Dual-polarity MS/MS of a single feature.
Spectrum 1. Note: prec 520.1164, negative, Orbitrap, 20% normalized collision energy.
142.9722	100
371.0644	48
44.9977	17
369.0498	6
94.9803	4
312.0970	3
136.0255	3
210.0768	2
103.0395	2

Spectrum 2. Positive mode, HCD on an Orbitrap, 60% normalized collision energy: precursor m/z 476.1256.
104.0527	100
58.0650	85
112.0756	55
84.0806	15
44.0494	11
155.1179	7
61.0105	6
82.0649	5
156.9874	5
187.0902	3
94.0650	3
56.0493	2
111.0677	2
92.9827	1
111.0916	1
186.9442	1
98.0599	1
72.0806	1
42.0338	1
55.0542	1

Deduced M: 475.1182 from 520.1164 as [M+HCOO]-, 475.1183 from 476.1256 as [M+H]+.
Q: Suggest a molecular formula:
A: C20H30ClN3O2S3
Q: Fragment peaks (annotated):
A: from the [M+H]+ precursor, 112.0756 C6H10NO+, 104.0527 C4H10NS+, 84.0806 C5H10N+, 58.0650 C3H8N+, 44.0494 C2H6N+
Q: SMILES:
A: C1CC(C(=O)NCCSSCCN(C)C)CCN1C(=O)CSc1ccc(Cl)cc1
Q: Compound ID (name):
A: 6H05
